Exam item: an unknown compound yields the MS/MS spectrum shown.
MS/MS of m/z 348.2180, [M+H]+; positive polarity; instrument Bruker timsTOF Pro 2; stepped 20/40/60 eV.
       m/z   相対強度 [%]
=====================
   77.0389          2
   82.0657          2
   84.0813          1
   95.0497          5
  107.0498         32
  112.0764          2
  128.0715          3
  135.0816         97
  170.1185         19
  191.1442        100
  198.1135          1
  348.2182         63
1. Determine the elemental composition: C20H29NO4
2. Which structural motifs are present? carboxylic acid, amide, benzene ring, piperidine
3. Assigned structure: CC(C)COc1ccc(C(C)(C)C(=O)N2CCC(C(=O)O)CC2)cc1
4. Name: 1-{2-methyl-2-[4-(2-methylpropoxy)phenyl]propanoyl}piperidine-4-carboxylic acid
